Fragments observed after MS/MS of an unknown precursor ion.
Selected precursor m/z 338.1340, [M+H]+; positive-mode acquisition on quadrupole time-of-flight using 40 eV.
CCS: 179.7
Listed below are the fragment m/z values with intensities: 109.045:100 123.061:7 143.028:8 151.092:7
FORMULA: C16H20FN3O2S
SMILES: Cc1noc(CSCC(=O)NC(c2ccc(F)cc2)C(C)C)n1
